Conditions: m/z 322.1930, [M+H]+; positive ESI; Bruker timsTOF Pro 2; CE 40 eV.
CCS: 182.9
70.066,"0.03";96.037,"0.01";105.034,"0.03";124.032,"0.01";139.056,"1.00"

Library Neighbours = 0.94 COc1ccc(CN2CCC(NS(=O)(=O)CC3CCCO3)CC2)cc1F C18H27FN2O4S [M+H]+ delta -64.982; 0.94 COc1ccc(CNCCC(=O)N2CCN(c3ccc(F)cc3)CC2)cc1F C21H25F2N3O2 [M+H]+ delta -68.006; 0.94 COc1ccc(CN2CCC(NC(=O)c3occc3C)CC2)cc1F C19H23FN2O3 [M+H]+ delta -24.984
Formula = C17H24FN3O2
Precursor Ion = C17H25FN3O2+
Fragments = 139.056 C8H8FO+
Smiles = COc1ccc(CN2CCN(C(=O)C3CCCN3)CC2)cc1F
